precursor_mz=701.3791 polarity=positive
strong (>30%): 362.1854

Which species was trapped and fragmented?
[2M+Na]+
Neutral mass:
339.1947
Predicted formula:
C20H25N3O2
Which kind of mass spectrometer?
Bruker timsTOF Pro 2
Which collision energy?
stepped 20/40/60 eV
CCS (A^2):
275.2
